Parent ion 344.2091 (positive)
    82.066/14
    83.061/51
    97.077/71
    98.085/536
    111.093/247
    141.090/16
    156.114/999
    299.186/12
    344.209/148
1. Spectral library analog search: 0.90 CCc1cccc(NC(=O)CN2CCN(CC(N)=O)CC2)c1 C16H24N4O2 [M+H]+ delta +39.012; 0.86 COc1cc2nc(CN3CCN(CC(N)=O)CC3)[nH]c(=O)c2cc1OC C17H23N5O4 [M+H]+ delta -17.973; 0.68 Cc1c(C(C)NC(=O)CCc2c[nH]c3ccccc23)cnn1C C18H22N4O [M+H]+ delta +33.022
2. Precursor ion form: [M+H]+
3. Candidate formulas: C12H31Cl2N7 (+0.1 ppm), C13H28F3N5S (+0.2 ppm), C18H25N5O2 (+2.9 ppm), C12H27F2N5O4 (-3.8 ppm), C23H25N3 (-8.8 ppm); 27 CHNOPSFCl formulas within 10 ppm
4. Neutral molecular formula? C18H25N5O2
5. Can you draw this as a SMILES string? CC(C)c1ccc(-c2noc(CN3CCN(CC(N)=O)CC3)n2)cc1
6. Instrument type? Bruker timsTOF Pro 2
7. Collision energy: 20/40/60 eV combined
8. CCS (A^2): 195.3
